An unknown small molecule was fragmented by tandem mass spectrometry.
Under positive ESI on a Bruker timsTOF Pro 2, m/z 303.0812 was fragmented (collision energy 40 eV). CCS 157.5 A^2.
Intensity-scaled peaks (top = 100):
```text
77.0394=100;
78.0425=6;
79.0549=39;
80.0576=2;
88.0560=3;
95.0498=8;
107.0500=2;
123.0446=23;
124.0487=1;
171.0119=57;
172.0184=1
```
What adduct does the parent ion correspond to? [M+H]+. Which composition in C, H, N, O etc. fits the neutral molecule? C12H15FN2O4S. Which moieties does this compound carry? amide; methoxy; sulfonamide; benzene ring; pyrrolidine. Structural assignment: COc1ccccc1S(=O)(=O)N1CC(F)CC1C(N)=O. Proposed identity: (2S,4R)-4-fluoro-1-(2-methoxybenzenesulfonyl)pyrrolidine-2-carboxamide.
